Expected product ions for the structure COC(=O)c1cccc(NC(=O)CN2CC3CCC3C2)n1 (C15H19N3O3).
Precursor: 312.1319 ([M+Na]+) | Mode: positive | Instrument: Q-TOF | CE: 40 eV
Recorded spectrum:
110.097;100 / 164.082;6 / 176.054;8 / 177.038;23 / 187.049;21 / 195.091;14 / 218.068;9 / 278.091;3 / 282.084;16 / 312.134;30
